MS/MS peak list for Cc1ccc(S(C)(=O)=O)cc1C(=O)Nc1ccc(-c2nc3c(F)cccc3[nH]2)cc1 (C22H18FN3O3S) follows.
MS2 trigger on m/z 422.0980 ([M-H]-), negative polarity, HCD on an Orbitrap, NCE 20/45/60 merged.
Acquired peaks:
# mz	Abundance
41.9981	26
63.9620	90
78.9854	393
169.0322	122
209.0514	54
210.0918	38
225.0703	286
226.0780	36
252.0573	770
299.0986	36
300.1064	118
343.1123	145
356.1200	28
379.0922	80
422.0982	999
